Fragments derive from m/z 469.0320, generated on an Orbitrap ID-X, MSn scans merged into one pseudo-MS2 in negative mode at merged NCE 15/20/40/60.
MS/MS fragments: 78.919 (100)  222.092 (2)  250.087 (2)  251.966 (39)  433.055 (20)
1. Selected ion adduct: [M+Cl]-
2. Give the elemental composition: C23H19BrN2O2
3. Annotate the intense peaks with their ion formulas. 433.055 C23H18BrN2O2-, 251.966 C10H7BrNO2-, 78.919 Br-
4. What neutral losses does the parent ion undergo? ClH (hydrogen chloride) to 433.055
5. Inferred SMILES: O=C(Nc1ccccc1Br)C1CC(=O)N(c2ccc3c4c(cccc24)CC3)C1
